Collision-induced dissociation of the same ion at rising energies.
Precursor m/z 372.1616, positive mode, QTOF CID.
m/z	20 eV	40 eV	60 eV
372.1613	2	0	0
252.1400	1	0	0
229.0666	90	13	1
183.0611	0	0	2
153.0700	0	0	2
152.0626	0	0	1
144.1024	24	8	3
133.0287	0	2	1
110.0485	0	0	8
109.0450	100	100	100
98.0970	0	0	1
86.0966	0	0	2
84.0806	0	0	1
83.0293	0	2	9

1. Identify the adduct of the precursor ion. [M+H]+
2. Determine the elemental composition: C21H22FNO4
3. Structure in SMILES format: O=C(OCC(=O)N1CCCCC1)c1ccccc1OCc1ccc(F)cc1
